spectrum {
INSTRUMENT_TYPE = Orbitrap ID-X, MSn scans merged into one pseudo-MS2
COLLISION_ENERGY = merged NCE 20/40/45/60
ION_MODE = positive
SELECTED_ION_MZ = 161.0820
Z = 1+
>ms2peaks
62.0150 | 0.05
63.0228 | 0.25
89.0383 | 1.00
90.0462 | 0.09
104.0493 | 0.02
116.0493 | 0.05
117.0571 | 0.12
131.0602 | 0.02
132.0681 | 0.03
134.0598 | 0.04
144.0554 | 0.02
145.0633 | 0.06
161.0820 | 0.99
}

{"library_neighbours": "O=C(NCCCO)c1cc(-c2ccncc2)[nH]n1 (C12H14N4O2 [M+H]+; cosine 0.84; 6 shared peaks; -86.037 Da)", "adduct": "[M+H]+", "neutral_mass": "160.0749", "formula": "C8H8N4", "fragments": "145.0633 C8H7N3+", "groups": "benzene ring", "smiles": "NNc1nncc2ccccc12", "name": "hydralazine", "main_genus": "Achillea"}
